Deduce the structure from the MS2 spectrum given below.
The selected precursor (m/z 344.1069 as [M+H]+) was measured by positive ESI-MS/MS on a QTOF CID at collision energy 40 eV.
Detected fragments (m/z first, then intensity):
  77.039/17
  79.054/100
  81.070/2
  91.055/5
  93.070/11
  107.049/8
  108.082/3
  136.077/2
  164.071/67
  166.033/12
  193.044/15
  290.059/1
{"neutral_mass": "343.0991", "precursor_ion": "C17H18N3O3S+", "fragments": "164.071 C9H10NO2+; 79.054 C6H7+; 77.039 C6H5+", "formula": "C17H17N3O3S", "rdbe": "11", "groups": "amide; imide; nitrile; thiophene", "smiles": "Cc1sc(NC(=O)CN2C(=O)C3CC=CCC3C2=O)c(C#N)c1C"}
